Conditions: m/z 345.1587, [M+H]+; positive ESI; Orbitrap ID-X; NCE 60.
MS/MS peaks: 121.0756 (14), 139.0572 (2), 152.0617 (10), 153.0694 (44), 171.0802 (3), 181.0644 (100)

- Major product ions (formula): 181.0644 C13H9O+; 153.0694 C12H9+; 152.0617 C12H8+; 121.0756 C7H9N2+
- Can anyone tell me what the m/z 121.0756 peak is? C7H9N2+
- Neutral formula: C22H20N2O2
- Sum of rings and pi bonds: 14
- Structure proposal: CC(=O)N(C)c1ccc(NC(=O)c2ccc(-c3ccccc3)cc2)cc1
